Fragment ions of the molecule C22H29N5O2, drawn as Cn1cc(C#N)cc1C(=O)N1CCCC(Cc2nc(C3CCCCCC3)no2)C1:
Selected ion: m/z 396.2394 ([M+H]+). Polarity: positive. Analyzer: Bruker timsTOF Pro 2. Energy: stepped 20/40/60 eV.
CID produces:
pic 133.041 / 100 C7H5N2O+;
pic 396.241 / 78 C22H30N5O2+;
pic 139.124 / 66 C8H15N2+;
pic 165.103 / 41 C9H13N2O+;
pic 290.188 / 37 C16H24N3O2+;
pic 258.125 / 15 C14H16N3O2+;
pic 105.046 / 14 C6H5N2+;
pic 126.092 / 7 C7H12NO+
